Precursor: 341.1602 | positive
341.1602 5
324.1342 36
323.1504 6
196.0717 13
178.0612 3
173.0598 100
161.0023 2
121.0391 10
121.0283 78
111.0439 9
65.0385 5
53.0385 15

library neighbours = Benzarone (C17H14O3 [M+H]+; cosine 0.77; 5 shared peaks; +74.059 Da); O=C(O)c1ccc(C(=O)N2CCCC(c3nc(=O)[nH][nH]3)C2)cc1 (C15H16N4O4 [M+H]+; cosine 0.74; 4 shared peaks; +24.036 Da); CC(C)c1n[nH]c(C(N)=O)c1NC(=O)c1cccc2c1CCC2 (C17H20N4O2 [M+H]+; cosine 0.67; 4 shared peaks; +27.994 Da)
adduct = [M+H]+
formula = C18H20N4O3
neutral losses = H3N (ammonia) to 324.1342, H2O (water) to 323.1504
groups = amide; benzene ring; pyrazole; alkyne
smiles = C#CCCOc1ccc(C(=O)Nc2c(C(N)=O)n[nH]c2C(C)C)cc1
instrument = Orbitrap ID-X
collision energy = stepped or merged NCE 15/20/30/60
